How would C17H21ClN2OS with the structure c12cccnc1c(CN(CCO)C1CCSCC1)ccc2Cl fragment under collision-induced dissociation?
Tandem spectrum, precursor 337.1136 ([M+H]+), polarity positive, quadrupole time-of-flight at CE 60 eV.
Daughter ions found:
141.0578|100 = C10H7N+, 176.0267|79 = C10H7ClN+, 140.0499|7 = C10H6N+, 114.0468|5, 150.0117|3
Ion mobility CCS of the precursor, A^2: 174.9
